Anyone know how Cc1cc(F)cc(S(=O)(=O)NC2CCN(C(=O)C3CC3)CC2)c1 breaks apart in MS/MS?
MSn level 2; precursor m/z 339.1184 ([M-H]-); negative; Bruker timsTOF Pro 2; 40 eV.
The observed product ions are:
63.9623 = 2 [O2S-], 84.0456 = 20 [C4H6NO-], 109.0461 = 9 [C7H6F-], 112.0775 = 3 [C6H10NO-], 123.0614 = 5, 124.0568 = 42, 125.0410 = 6, 150.0727 = 53, 156.0061 = 2, 167.1192 = 3 [C9H15N2O-], 173.0079 = 21 [C7H6FO2S-], 178.1039 = 6, 188.0188 = 82 [C7H7FNO2S-], 207.1302 = 4, 214.0355 = 28 [C9H9FNO2S-], 231.0816 = 7 [C9H15N2O3S-], 271.0927 = 36 [C12H16FN2O2S-], 275.1571 = 5, 339.1190 = 100 [C16H20FN2O3S-]
Collision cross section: 184.2
